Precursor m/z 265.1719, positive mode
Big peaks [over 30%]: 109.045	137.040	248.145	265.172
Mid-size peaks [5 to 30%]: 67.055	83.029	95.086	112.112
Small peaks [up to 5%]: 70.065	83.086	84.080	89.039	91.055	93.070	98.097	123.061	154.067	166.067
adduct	[M+H]+
neutral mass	264.1638
candidate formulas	C17H25Cl (+0.5 ppm), C13H26FO2P (-3.1 ppm), C15H21FN2O (+3.1 ppm), C14H26ClFO (-3.8 ppm), C8H18F2N8 (+9.0 ppm); 10 CHNOPSFCl formulas within 10 ppm
formula	C15H21FN2O
smiles	c1(C)ccc(F)c(C(=O)N2CCCC(C)C2CN)c1
name	1-[1-(2-fluoro-5-methylbenzoyl)-3-methylpiperidin-2-yl]methanamine
instrument	Bruker timsTOF Pro 2
collision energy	stepped 20/40/60 eV
ccs	164.5
